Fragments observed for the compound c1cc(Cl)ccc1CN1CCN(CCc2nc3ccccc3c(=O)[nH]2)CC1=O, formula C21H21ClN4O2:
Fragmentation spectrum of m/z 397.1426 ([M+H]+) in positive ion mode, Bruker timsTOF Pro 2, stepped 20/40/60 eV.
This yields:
|idx|mass|Relative|
|-----|-----|-----|
|1|397.1435|0.035|
|2|237.0798|1.000|
|3|209.0845|0.482|
|4|194.0612|0.025|
|5|180.0584|0.024|
|6|166.0428|0.146|
|7|139.0318|0.044|
|8|125.0163|0.348|
